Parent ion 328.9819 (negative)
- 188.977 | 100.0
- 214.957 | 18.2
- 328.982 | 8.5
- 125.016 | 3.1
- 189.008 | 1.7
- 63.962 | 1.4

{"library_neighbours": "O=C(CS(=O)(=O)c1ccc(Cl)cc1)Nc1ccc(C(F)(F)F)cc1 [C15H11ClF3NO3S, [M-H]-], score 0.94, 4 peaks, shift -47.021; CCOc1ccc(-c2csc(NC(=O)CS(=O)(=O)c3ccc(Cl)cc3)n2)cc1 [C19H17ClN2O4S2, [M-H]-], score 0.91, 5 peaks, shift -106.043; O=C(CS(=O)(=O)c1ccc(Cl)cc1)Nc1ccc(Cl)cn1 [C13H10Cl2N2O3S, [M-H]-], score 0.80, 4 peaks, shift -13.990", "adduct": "[M-H]-", "formula": "C12H11ClN2O3S2", "fragments": "214.957 C8H4ClO3S-", "smiles": "Cc1csc(NC(=O)CS(=O)(=O)c2ccc(Cl)cc2)n1", "instrument": "Orbitrap ID-X", "collision_energy": "NCE 20"}
